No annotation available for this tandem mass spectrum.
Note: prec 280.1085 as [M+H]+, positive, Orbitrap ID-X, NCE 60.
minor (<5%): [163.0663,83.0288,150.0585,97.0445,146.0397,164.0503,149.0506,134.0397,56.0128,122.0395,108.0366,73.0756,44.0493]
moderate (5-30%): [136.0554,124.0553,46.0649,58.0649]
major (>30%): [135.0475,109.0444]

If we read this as [M+H]+, the neutral should be 280.1085 - 1.0073 = 279.1012 Da.
15 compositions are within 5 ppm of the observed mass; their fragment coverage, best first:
C7H15FN7O2P +1.2 ppm, 100%
C13H14FN3O3 -2.5 ppm, 100%
C11H16F3N3S -1.7 ppm, 94%
C8H15ClFN7O +0.6 ppm, 45%
Tie-break: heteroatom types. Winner C13H14FN3O3 (-2.5 ppm, RDBE 8); runner-up C7H15FN7O2P needs more element kinds.
Explained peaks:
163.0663 C9H8FN2+, loss of C4H7NO3
150.0585 C8H7FN2+, loss of C5H8NO3
109.0444 C7H6F+, loss of C6H9N3O3; fluorobenzyl
97.0445 C6H6F+, loss of C7H9N3O3
58.0649 C3H8N+, loss of C10H7FN2O3
46.0649 C2H8N+, loss of C11H7FN2O3
Here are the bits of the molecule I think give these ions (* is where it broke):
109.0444 *Cc1ccc(F)cc1
97.0445 *c1ccc(F)cc1
Everything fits CN(C)C(=O)Cn1c(Cc2ccc(F)cc2)noc1=O, a C13H14FN3O3 molecule.
